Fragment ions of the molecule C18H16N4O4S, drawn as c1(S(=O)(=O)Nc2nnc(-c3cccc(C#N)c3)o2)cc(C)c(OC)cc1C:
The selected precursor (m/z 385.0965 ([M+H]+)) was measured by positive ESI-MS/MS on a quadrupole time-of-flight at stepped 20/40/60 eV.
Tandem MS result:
mz=77.039 | I=10 | label=C6H5+
mz=79.055 | I=12 | label=C6H7+
mz=91.055 | I=20 | label=C7H7+
mz=103.054 | I=15 | label=C8H7+
mz=105.070 | I=20 | label=C8H9+
mz=119.049 | I=2 | label=C8H7O+
mz=120.057 | I=10
mz=135.081 | I=100 | label=C9H11O+
mz=151.076 | I=19
mz=163.087 | I=2
mz=199.043 | I=74 | label=C9H11O3S+
mz=201.040 | I=4
mz=385.098 | I=3 | label=C18H17N4O4S+
CCS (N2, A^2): 198.2
